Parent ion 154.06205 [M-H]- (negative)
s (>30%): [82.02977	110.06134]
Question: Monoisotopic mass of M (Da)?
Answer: 155.0695
Question: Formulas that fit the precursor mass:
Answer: C6H9N3O2 (-1.0 ppm)
Question: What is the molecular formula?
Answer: C6H9N3O2
Question: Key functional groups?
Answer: carboxylic acid
Question: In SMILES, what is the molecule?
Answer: Cn1cc(CCC(=O)O)nn1
Question: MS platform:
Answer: Orbitrap ID-X
Question: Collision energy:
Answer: NCE 30
